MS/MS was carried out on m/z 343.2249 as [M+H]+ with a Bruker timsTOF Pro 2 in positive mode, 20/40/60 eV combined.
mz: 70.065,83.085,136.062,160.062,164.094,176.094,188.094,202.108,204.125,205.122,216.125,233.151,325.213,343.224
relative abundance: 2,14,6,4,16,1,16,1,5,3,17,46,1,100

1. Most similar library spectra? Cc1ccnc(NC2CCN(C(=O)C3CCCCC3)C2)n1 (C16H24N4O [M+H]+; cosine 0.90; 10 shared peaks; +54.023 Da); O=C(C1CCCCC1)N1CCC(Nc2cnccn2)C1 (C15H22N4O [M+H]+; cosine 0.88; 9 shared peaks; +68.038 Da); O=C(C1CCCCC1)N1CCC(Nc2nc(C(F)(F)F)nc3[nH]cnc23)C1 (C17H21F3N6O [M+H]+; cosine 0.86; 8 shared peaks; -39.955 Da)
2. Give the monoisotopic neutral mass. 342.2168
3. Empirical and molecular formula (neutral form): C18H26N6O
4. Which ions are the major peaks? 233.151 C11H17N6+, 216.125 C11H14N5+, 164.094 C7H10N5+
5. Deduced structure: C1(Nc2ncnc3c2ncn3CC)CCN(C(=O)C2CCCCC2)C1
